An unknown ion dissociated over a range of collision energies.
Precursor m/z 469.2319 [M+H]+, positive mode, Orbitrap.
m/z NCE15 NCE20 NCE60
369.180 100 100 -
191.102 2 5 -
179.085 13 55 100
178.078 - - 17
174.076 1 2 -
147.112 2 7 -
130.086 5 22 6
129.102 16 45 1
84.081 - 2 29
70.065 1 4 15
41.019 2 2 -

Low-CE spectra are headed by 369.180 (C21H25N2O4+); high-CE spectra are headed by 179.085 (C14H11+).
fragments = 369.180 C21H25N2O4+, 179.085 C14H11+, 178.078 C14H10+, 130.086 C6H12NO2+, 129.102 C6H13N2O+, 84.081 C5H10N+, 70.065 C4H8N+
formula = C26H32N2O6
class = Fluorenes
smiles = CN(C(=O)OCC1c2ccccc2-c2ccccc21)C(CCCNC(=O)OC(C)(C)C)C(=O)O
name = Fmoc-N-Me-Orn(Boc)-OH
